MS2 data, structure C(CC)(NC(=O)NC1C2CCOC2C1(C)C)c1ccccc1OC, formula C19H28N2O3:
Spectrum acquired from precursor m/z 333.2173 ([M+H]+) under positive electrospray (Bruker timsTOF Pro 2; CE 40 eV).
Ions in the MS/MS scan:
149.0963 = 180 [C10H13O+]
125.0970 = 36 [C8H13O+]
121.0654 = 1000 [C8H9O+]
93.0706 = 47 [C7H9+]
91.0547 = 193 [C7H7+]
